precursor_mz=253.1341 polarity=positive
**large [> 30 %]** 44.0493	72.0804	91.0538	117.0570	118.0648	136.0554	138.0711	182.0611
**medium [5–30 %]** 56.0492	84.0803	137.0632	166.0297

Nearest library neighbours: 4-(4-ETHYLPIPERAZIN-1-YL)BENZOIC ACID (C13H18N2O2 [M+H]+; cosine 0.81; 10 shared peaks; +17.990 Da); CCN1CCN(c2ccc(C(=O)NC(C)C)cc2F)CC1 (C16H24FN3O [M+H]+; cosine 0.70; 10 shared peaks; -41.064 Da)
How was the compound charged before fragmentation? [M+H]+
Which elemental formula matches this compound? C13H17FN2O2
Product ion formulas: 182.0611 C9H9FNO2+, 72.0804 C4H10N+, 44.0493 C2H6N+
Annotation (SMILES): CCN1CCN(c2ccc(C(=O)O)cc2F)CC1
Instrument: Orbitrap ID-X
CE: NCE 60%
